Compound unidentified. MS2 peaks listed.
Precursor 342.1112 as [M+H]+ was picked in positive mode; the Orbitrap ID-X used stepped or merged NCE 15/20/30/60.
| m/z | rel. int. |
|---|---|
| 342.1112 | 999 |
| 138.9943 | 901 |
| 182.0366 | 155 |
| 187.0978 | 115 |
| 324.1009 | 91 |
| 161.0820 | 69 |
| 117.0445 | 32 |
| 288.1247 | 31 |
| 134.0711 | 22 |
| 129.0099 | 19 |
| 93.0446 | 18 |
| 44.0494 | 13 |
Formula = C17H16ClN5O
Smiles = O=C(NCCNc1cc(-n2cccc2)ncn1)c1ccccc1Cl
